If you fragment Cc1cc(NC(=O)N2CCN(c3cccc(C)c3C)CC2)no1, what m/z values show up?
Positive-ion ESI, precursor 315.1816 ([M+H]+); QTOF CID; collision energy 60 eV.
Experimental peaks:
69.993 260
105.070 252 C8H9+
118.065 256 C8H8N+
125.035 402 C5H5N2O2+
131.073 257 C9H9N+
132.081 735 C9H10N+
133.089 999 C9H11N+
148.112 605 C10H14N+
